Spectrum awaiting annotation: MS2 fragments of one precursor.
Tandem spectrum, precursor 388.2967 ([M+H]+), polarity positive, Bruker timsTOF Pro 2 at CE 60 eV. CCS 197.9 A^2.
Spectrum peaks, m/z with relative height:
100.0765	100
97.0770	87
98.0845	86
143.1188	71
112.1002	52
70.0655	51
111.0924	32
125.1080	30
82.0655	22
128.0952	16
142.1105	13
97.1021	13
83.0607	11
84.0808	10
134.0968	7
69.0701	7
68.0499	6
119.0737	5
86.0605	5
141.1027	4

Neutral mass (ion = [M+H]+): 388.2967 - 1.0073 = 387.2894 Da.
Formula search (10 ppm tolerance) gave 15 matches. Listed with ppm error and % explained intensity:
C20H38FN3O3 -0.8 ppm, 98%
C23H37N3O2 +2.2 ppm, 100%
C16H34FN9O +6.2 ppm, 100%
C20H41N3O2S -6.5 ppm, 98%
C19H33N9 +9.1 ppm, 69%
Fragment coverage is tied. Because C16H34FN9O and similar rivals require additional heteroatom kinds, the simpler C23H37N3O2 is chosen (+2.2 ppm; RDBE 7).
Reading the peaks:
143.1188 C7H15N2O+, loss of C16H23NO
112.1002 C6H12N2+, loss of C17H26NO2
100.0765 C5H10NO+, loss of C18H28N2O
98.0845 C5H10N2+, loss of C18H28NO2
97.0770 C5H9N2+, loss of C18H29NO2
Conclusion: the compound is CCc1ccccc1NC(=O)CN1CCN(CCOC2CCCCC2C)CC1, formula C23H37N3O2.
